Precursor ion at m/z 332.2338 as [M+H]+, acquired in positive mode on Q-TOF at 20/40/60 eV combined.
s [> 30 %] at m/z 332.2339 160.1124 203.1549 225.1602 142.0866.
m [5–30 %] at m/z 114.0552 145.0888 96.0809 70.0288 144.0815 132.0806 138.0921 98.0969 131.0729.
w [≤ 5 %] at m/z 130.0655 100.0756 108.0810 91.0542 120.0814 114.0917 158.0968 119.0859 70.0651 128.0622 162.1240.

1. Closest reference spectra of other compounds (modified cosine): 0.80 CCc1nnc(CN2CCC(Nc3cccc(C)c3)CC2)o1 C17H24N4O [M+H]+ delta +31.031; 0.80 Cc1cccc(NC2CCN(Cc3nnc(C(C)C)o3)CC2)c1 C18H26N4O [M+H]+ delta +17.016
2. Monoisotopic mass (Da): 331.2260
3. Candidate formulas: C12H29N9S (-0.4 ppm), C19H29N3O2 (+1.6 ppm), C14H27F2N7 (-9.3 ppm); 13 CHNOPSFCl formulas within 10 ppm
4. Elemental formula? C19H29N3O2
5. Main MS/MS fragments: 225.1602 C12H21N2O2+; 203.1549 C13H19N2+; 160.1124 C11H14N+; 145.0888 C10H11N+; 142.0866 C7H12NO2+; 114.0552 C5H8NO2+; 96.0809 C6H10N+; 70.0288 C3H4NO+
6. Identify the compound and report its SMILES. Cc1cccc(NC2CCN(CCC(=O)N3CCOCC3)CC2)c1
